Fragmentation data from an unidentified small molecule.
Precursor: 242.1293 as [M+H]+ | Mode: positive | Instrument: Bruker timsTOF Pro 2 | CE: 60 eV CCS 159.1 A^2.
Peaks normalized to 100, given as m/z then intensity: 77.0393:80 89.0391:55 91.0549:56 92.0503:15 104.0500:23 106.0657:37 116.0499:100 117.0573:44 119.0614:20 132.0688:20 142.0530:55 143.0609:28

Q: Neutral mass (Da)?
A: 241.1215
Q: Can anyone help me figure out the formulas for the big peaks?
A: 143.0609 C9H7N2+, 142.0530 C9H6N2+, 77.0393 C6H5+
Q: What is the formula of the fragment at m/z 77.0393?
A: C6H5+
Q: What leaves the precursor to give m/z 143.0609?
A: C5H9NO
Q: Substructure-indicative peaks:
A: 77.0393 = phenyl
Q: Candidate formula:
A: C14H15N3O
Q: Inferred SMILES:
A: O=C(Nc1ccn(-c2ccccc2)n1)C1CCC1
